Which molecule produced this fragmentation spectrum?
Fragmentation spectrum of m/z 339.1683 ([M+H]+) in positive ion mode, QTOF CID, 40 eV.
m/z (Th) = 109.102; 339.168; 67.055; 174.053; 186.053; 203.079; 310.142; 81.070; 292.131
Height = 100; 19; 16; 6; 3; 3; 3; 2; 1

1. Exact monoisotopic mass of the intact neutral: 338.1606
2. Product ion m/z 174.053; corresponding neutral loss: C10H15NO
3. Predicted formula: C18H21F3N2O
4. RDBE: 8
5. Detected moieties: amide; pyridine; trifluoromethyl
6. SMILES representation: CC1(C(=O)N2CCc3ncc(C(F)(F)F)cc3C2)CC2CCC1C2
